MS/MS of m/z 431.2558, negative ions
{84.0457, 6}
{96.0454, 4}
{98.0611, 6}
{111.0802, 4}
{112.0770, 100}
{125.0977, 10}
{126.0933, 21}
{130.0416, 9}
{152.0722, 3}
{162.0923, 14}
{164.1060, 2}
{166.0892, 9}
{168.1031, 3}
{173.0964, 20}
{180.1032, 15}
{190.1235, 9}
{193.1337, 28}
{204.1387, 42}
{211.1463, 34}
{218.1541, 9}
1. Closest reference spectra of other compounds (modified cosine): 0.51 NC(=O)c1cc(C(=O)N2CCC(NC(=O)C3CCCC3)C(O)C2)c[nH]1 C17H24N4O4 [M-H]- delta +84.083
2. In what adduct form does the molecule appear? [M+HCOO]-
3. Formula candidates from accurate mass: C18H37F3N2OS (-0.7 ppm), C23H34N2O3 (+1.7 ppm), C16H31FN8O2 (+5.7 ppm), C20H38N2O3S (-7.0 ppm), C18H32F2N6O (-7.7 ppm); 31 CHNOPSFCl formulas within 10 ppm
4. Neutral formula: C23H34N2O3
5. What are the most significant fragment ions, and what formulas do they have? 211.1463 C11H19N2O2-, 204.1387 C13H18NO-, 112.0770 C6H10NO-
6. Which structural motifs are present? amide, alcohol, benzene ring, pyrrolidine
7. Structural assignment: CC(C)C(CC(=O)N1CCC(O)(CNC(=O)C2(C)CCC2)C1)c1ccccc1
8. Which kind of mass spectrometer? Bruker timsTOF Pro 2
9. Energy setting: 60 eV
10. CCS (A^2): 206.7
